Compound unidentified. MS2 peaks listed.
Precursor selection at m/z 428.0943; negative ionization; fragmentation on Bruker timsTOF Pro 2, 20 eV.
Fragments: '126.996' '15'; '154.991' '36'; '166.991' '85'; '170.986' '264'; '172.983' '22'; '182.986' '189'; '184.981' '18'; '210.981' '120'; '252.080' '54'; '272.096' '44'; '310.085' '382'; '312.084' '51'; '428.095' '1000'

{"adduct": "[M-H]-", "formula": "C19H24ClNO6S", "smiles": "O=C(OCC(=O)N(C1CCCCC1)C1CCS(=O)(=O)C1)c1cc(Cl)ccc1O"}
